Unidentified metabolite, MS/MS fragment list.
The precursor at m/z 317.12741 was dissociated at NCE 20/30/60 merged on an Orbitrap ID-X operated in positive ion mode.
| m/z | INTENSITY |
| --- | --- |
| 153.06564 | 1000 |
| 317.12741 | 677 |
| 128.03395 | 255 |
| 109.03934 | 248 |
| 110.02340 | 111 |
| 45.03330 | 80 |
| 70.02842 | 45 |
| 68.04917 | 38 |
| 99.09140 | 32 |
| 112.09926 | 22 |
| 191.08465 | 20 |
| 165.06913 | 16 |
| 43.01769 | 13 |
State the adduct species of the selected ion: [M+H]+. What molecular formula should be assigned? C12H20N4O4S. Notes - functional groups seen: amide; tertiary amine; sulfonamide; piperazine. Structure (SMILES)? Cc1cc(C(=O)NCCN2CCN(S(C)(=O)=O)CC2)no1.
